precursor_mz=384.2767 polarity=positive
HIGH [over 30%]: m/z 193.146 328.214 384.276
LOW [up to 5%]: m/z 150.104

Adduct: [M+H]+
Formula: C22H33N5O
Neutral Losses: C4H8 (butene) to 328.214
Groups: amide; tertiary amine; benzene ring; piperidine
Smiles: CCn1cnnc1C1CCCN(CC(=O)N(Cc2ccccc2)C(C)(C)C)C1
Instrument: Bruker timsTOF Pro 2
Collision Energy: 20 eV
Ccs: 198.7
